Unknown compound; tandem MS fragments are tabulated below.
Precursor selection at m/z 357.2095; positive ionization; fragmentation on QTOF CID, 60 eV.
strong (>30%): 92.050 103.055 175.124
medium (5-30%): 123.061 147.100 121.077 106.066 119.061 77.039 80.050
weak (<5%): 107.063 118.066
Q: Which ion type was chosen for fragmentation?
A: [M+H]+
Q: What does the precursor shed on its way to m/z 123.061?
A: C12H18N4O
Q: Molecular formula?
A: C20H25FN4O
Q: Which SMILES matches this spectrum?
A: CC(NC(=O)NC1CCN(Cc2ccncc2)CC1)c1ccccc1F
